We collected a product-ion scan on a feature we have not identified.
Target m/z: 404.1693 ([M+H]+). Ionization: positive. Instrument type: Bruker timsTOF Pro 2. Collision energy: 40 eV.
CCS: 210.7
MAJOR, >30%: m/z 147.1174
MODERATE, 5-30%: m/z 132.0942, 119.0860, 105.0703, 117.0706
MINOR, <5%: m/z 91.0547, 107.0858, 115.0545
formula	C22H26FNO3S
name	N-[(4-tert-butylphenyl)methyl]-N-(1,1-dioxo-1lambda6-thiolan-3-yl)-2-fluorobenzamide
smiles	CC(C)(C)c1ccc(CN(C(=O)c2ccccc2F)C2CCS(=O)(=O)C2)cc1
